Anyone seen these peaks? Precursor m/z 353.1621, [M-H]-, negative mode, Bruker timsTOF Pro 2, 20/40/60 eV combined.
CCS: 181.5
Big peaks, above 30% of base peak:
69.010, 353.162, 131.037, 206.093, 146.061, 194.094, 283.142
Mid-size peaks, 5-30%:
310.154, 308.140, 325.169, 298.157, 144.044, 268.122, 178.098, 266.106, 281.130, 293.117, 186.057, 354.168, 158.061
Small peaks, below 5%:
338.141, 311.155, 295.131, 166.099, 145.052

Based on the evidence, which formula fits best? C19H22N4O3
Does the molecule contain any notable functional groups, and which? amide; methoxy; benzene ring; indole
Compound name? 2-(5-methoxy-1H-indol-3-yl)-1-[2-(1,2,4-oxadiazol-3-yl)azepan-1-yl]ethan-1-one
Putative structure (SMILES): COc1ccc2[nH]cc(CC(=O)N3CCCCCC3c3ncon3)c2c1
